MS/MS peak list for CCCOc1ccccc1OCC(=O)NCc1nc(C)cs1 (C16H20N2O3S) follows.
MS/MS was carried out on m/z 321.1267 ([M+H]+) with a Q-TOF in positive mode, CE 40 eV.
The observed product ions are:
large (30-100%): 112.0221. medium (5-30%): 72.0031, 95.0496, 114.0181, 123.0446, 127.0331, 139.0091, 151.0392. small (0-5%): 70.9958, 77.0390, 85.0109, 93.0341, 107.0496, 110.0365, 121.0286, 169.0437.
